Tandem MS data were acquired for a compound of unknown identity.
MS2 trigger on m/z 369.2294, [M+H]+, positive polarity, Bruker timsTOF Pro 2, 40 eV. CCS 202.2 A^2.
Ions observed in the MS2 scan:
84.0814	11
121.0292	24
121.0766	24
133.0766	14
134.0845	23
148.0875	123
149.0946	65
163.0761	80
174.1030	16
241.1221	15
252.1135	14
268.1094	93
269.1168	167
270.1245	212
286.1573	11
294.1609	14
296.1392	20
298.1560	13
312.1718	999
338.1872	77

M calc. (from [M+H]+): 369.2294 - 1.0073 = 368.2221 Da
The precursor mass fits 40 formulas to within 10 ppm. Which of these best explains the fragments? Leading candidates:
C14H28N10S +0.6 ppm, 94%
C21H28N4O2 +2.4 ppm, 96%
C18H32ClF3N2 +4.1 ppm, 79%
C16H29ClN8 +4.8 ppm, 94%
C14H25FN10O +6.6 ppm, 81%
Chosen: C21H28N4O2. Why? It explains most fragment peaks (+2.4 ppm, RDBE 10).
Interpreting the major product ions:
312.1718 C18H22N3O2+, loss of C3H7N
270.1245 C15H16N3O2+, loss of C6H13N
269.1168 C15H15N3O2+, loss of C6H14N
268.1094 C15H14N3O2+, loss of C6H15N
148.0875 C8H10N3+, loss of C13H19NO2
Identity: N-{[2-(4-methylpiperazin-1-yl)pyridin-4-yl]methyl}-3-propoxybenzamide, C21H28N4O2, structure CCCOc1cccc(C(=O)NCc2ccnc(N3CCN(C)CC3)c2)c1.
